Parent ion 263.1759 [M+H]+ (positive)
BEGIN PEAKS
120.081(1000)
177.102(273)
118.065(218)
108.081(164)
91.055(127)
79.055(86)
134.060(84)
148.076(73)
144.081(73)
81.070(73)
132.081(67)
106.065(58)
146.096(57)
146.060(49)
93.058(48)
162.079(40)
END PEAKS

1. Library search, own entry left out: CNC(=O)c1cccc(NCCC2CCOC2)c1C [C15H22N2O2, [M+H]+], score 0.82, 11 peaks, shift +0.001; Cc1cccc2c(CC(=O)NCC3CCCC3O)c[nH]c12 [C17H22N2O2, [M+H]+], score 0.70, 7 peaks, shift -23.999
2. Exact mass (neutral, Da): 262.1681
3. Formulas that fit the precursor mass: C15H22N2O2 (+1.9 ppm), C14H27ClO2 (-5.1 ppm), C8H19FN8O (+7.8 ppm); 7 CHNOPSFCl formulas within 10 ppm
4. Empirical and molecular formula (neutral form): C15H22N2O2
5. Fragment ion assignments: 177.102 C10H13N2O+, 120.081 C8H10N+, 118.065 C8H8N+
6. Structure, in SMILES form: CNC(=O)c1cccc(NCC2CCCOC2)c1C
7. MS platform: Bruker timsTOF Pro 2
8. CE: 40 eV
9. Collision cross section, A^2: 166.3
